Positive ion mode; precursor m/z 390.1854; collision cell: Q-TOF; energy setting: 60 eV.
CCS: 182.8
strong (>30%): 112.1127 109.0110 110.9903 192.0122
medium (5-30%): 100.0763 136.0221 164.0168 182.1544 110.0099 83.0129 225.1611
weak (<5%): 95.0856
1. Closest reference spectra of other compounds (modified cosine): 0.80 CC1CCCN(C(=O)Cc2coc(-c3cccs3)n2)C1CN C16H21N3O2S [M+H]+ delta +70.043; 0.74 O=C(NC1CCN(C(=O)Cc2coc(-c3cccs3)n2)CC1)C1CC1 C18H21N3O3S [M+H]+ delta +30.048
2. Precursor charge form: [M+H]+
3. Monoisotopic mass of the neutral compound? 389.1773
4. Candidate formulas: C28H23NO (+0.4 ppm), C17H34ClF2NS2 (-2.1 ppm), C20H27N3O3S (+2.1 ppm), C25H24FNO2 (-2.5 ppm); 88 CHNOPSFCl formulas within 10 ppm
5. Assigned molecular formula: C20H27N3O3S
6. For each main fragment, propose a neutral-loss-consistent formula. 192.0122 C9H6NO2S+; 112.1127 C7H14N+; 100.0763 C5H10NO+
7. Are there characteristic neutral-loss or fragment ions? 100.0763 = methylene-morpholinium
8. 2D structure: O=C(Cc1coc(-c2cccs2)n1)N1CCC(CCN2CCOCC2)CC1
